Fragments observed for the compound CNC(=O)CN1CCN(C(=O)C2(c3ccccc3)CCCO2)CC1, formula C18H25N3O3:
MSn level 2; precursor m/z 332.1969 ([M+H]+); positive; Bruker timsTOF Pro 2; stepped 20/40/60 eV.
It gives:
77.0390:11 105.0341:58 147.0815:100 158.1294:5 332.1980:26
CCS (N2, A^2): 181.4
